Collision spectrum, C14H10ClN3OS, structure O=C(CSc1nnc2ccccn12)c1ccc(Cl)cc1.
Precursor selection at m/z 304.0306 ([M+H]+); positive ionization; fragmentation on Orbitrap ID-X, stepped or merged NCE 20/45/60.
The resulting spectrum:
78.0336=3
79.0414=2
93.0445=21
94.0523=3
96.0442=19
120.0556=3 C6H6N3+
125.0152=10 C7H6Cl+
150.0121=16 C6H4N3S+
151.0198=61 C6H5N3S+
304.0306=100 C14H11ClN3OS+
